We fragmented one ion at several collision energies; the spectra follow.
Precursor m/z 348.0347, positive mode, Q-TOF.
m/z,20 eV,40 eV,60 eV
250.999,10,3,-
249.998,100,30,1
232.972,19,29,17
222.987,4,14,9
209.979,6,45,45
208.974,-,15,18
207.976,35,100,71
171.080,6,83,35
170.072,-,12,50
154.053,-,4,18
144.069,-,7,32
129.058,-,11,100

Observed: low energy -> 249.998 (C10H9BrN3+) base peak; high energy -> 129.058 (C9H7N+) base peak.
{"adduct": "[M+H]+", "formula": "C15H14BrN3O2", "smiles": "Brc1ccc2[nH]cc(Cc3noc(C4CCOC4)n3)c2c1"}
